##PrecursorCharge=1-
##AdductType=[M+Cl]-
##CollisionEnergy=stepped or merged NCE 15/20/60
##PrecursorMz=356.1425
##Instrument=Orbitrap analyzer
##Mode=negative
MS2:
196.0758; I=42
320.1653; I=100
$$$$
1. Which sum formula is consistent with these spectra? C21H23NO2
2. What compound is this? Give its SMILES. O=C(CCC1CCCC1)Nc1ccc(C(=O)c2ccccc2)cc1
